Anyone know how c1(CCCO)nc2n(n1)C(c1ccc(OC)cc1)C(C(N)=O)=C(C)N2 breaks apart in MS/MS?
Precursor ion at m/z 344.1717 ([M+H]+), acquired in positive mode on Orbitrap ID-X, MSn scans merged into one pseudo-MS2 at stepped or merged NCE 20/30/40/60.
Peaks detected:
strong (>30%): 327.145 185.060 309.135 149.082 344.172 151.062 142.041
medium (5-30%): 167.093 114.046 157.065 175.076 236.115
